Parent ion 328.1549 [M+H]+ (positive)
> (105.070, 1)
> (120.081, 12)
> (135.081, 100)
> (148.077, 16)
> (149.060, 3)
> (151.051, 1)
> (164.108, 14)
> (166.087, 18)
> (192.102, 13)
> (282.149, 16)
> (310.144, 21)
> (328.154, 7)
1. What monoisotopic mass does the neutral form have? 327.1471
2. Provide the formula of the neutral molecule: C19H21NO4
3. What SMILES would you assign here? COc1ccc(C(C)C(=O)NCC(C(=O)O)c2ccccc2)cc1
4. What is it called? 3-[2-(4-methoxyphenyl)propanamido]-2-phenylpropanoic acid
5. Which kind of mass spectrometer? Bruker timsTOF Pro 2
6. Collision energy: 20 eV
7. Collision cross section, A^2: 173.9
